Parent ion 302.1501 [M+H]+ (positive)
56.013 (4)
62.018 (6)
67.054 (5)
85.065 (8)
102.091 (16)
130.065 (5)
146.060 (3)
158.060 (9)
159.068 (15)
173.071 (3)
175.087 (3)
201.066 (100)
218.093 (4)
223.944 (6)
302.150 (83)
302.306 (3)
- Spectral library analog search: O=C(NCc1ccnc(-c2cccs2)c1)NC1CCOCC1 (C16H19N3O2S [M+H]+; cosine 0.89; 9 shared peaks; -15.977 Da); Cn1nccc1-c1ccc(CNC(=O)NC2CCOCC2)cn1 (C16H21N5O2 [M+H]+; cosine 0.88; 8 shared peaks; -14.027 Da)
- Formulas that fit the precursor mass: C16H19N3O3 (+0.6 ppm), C14H21F2N3S (+1.3 ppm), C9H25ClN5O2P (-2.0 ppm); 16 CHNOPSFCl formulas within 5 ppm
- Assigned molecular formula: C16H19N3O3
- Compound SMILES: C1(NC(=O)NCc2cncc(-c3ccoc3)c2)CCOCC1
- Instrument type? Orbitrap ID-X
- CE: NCE 20/30/60 merged
